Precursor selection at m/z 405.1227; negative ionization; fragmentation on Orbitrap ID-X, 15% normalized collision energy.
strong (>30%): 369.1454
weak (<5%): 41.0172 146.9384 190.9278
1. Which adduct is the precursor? [M+Cl]-
2. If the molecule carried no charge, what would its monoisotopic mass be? 370.1529
3. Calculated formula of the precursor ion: C20H22ClN2O5-
4. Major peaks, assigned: 369.1454 C20H21N2O5-
5. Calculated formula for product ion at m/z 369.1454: C20H21N2O5-
6. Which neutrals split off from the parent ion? ClH (hydrogen chloride) to 369.1454
7. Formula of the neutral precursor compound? C20H22N2O5
8. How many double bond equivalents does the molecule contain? 11
9. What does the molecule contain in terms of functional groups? ester, amide, methoxy, benzene ring, pyridine
10. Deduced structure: COC(=O)c1ccc(NC(=O)c2ccnc(OCC3CCOCC3)c2)cc1
